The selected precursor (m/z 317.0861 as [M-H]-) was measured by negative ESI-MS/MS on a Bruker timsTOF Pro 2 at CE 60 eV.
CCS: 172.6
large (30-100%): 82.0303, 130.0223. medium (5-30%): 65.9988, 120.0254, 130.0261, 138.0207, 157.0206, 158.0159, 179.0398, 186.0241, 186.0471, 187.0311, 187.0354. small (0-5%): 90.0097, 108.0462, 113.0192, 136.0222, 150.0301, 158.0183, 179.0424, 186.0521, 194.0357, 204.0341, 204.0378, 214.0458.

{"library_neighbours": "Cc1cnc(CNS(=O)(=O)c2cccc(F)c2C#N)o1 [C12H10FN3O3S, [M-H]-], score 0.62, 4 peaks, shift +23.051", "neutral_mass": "318.0928", "formula": "C15H12F2N4O2", "fragments": "186.0471 C10H5FN3-, 82.0303 C4H4NO-, 65.9988 C3NO-", "smiles": "Cc1cc(CNC(=O)c2c[nH]nc2-c2c(F)cccc2F)no1"}
